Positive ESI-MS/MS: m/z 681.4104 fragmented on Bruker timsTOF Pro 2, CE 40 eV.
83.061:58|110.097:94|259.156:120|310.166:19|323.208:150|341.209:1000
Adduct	[2M+H]+
Formula	C18H24N6O
Precursor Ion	C36H49N12O2+
Groups	amide, tertiary amine, nitrile, piperidine, imidazole
Smiles	CN1CCCC(CNC(=O)c2cc(C#N)cn2C)C1c1cncn1C
